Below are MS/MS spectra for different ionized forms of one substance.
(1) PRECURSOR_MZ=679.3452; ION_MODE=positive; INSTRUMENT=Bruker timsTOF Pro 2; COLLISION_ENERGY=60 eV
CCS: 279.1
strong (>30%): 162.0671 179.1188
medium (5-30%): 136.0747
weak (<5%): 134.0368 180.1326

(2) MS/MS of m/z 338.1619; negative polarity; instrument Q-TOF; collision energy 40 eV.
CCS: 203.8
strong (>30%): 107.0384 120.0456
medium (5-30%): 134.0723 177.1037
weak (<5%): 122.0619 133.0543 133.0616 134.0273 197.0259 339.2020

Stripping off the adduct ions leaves 339.1690 from 679.3452 as [2M+H]+; 339.1692 from 338.1619 as [M-H]-.
Question: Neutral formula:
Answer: C18H21N5O2
Question: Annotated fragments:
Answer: from the [M-H]- precursor, 177.1037 C10H13N2O-; 134.0723 C7H8N3-; 120.0456 C7H6NO-
Question: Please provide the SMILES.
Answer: O=C(Nc1cnc(C2CC2)nc1)N1CCN(c2ccc(O)cc2)CC1
